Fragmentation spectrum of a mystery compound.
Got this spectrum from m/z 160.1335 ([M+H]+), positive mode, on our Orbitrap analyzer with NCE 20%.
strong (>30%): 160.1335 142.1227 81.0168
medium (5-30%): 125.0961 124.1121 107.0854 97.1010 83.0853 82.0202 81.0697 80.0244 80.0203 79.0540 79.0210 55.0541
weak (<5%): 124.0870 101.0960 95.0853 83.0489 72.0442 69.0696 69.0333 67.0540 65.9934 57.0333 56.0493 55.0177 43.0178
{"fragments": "142.1227 C8H16NO+; 125.0961 C8H13O+; 124.1121 C8H14N+; 107.0854 C8H11+; 97.1010 C7H13+; 83.0853 C6H11+; 79.0540 C6H7+; 55.0541 C4H7+", "neutral_losses": "H2O (water) to 142.1227; H4O2 (two waters) to 124.1121", "formula": "C8H17NO2", "rdbe": "1", "groups": "carboxylic acid; primary amine; long alkyl chain", "smiles": "NCCCCCCCC(=O)O", "name": "8-Aminooctanoic acid"}
